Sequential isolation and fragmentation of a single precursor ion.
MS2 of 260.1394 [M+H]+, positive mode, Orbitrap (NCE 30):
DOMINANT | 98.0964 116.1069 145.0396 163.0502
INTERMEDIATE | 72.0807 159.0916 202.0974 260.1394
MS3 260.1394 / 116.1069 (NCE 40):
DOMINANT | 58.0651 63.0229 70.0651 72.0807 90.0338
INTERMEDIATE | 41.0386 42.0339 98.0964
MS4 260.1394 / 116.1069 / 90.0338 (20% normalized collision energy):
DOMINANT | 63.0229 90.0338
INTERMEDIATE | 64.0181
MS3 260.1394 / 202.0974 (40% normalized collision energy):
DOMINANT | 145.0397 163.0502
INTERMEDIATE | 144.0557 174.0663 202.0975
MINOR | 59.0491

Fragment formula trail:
C14H18N3O2+, minus C8H4N2O gives C6H14NO+, minus H10O gives C6H4N+
C14H18N3O2+, minus C3H6O gives C11H12N3O+
Which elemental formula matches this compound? C14H17N3O2. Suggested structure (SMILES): CC1CN(C(=O)c2n[nH]c3ccccc23)CCCO1.
